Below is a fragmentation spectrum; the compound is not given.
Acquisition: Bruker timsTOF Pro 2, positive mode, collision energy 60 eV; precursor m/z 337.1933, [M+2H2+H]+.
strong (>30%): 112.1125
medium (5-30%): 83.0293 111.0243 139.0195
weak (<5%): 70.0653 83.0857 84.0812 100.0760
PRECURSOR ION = C18H29N2O2S+
DIAGNOSTIC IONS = 84.0812 = tetrahydropyridinium (piperidine type)
FORMULA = C18H24N2O2S
SMILES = CC(c1ccc2ccccc2c1)N1CCC(NS(C)(=O)=O)CC1
